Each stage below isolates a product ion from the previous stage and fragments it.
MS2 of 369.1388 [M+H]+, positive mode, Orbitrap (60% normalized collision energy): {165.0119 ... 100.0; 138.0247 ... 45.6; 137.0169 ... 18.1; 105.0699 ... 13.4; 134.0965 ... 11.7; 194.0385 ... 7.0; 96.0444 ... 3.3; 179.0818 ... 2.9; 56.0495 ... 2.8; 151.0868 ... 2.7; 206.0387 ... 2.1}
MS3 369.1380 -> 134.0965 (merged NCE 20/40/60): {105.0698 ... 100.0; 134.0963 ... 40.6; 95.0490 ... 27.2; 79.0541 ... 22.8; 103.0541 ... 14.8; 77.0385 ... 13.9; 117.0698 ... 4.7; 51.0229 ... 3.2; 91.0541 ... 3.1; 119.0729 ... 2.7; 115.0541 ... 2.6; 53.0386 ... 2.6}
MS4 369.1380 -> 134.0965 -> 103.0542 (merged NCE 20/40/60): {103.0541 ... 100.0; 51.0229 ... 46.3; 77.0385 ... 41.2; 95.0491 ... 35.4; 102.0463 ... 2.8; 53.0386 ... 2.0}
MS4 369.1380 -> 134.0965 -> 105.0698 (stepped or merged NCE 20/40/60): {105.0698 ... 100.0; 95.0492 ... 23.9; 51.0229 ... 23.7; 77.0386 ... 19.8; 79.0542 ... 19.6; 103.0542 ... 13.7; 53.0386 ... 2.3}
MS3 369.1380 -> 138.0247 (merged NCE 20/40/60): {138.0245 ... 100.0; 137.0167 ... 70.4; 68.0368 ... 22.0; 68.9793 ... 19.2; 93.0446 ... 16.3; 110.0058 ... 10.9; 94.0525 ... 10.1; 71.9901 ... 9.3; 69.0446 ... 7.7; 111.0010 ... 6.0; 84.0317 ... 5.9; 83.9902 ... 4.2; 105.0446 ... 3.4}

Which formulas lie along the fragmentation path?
C19H21N4O2S+ -(C10H9N3O2S)-> C9H12N+ -(CH5N)-> C8H7+
C19H21N4O2S+ -(C10H9N3O2S)-> C9H12N+ -(CH3N)-> C8H9+
C19H21N4O2S+ -(C13H15N2O2)-> C6H6N2S+
Top-ranked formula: C19H20N4O2S
Any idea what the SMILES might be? O=C1NCCCN(C(=O)Cc2csc3nccn23)C1Cc1ccccc1
